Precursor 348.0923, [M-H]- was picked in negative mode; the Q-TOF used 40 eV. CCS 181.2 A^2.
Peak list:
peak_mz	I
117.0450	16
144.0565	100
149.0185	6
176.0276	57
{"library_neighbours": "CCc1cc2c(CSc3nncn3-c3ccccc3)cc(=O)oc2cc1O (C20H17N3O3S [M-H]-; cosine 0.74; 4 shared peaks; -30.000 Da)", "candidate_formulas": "C18H15N5OS (-0.4 ppm), C11H22Cl2FN3O4 (+7.0 ppm), C12H17F2N5O3S (-7.0 ppm), C12H23ClF2NO4P (-7.3 ppm), C15H16ClF4N3 (+7.7 ppm); 81 CHNOPSFCl formulas within 10 ppm", "formula": "C18H15N5OS", "fragments": "176.0276 C8H6N3S-; 144.0565 C8H6N3-; 117.0450 C7H5N2-", "smiles": "N#Cc1ccccc1NC(=O)CCSc1nncn1-c1ccccc1"}
